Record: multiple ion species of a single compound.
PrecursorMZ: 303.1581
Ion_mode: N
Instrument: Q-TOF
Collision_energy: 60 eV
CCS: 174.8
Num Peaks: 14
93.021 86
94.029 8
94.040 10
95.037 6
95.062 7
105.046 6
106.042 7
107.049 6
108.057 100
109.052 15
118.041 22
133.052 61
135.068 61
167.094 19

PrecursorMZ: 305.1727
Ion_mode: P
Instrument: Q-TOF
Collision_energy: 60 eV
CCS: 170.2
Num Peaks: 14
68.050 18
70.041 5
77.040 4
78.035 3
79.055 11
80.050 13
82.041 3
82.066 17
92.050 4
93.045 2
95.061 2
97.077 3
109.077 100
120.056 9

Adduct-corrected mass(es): 304.1654 from 303.1581 as [M-H]-, 304.1654 from 305.1727 as [M+H]+.
{"formula": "C14H20N6O2", "fragments": "from the [M-H]- precursor, 135.068 C6H7N4-, 133.052 C6H5N4-, 118.041 C6H4N3-, 108.057 C5H6N3-, 93.021 C3HN4-", "smiles": "COC1CC(c2ncn[nH]2)N(C(=O)Cn2nc(C)cc2C)C1"}
